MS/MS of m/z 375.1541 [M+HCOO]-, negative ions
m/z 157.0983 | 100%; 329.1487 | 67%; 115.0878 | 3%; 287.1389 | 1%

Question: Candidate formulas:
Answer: C16H21F3N2O2 (+1.2 ppm), C16H24F2N2OS (-5.6 ppm), C15H27N2O2PS (+8.5 ppm); 46 CHNOPSFCl formulas within 10 ppm
Question: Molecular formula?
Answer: C16H21F3N2O2
Question: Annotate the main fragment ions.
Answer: 329.1487 C16H20F3N2O2-, 157.0983 C7H13N2O2-, 115.0878 C5H11N2O-
Question: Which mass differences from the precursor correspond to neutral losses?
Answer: CH2O2 (formic acid from the adduct) to 329.1487
Question: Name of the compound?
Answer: 2-acetamido-3-methyl-N-{2-[4-(trifluoromethyl)phenyl]ethyl}butanamide
Question: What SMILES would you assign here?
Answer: CC(=O)NC(C(=O)NCCc1ccc(C(F)(F)F)cc1)C(C)C
Question: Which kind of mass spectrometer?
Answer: Bruker timsTOF Pro 2
Question: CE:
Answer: 20 eV
Question: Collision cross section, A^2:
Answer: 184.8
